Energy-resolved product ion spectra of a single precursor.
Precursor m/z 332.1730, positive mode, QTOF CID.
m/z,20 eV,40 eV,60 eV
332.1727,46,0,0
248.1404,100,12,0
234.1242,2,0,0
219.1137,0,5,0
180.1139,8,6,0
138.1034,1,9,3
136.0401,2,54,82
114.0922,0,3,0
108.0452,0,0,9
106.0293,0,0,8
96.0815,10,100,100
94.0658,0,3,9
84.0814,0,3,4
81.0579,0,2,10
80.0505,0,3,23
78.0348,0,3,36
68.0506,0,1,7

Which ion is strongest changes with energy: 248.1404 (C13H18N3O2+) at the low end, 96.0815 (C6H10N+) at the high end.
Adduct: [M+H]+
Fragments: 248.1404 C13H18N3O2+, 136.0401 C7H6NO2+, 96.0815 C6H10N+, 81.0579 C5H7N+, 80.0505 C5H6N+, 78.0348 C5H4N+
Formula: C16H21N5O3
Smiles: COc1ncccc1C(=O)NC1CCCN(Cc2noc(C)n2)C1
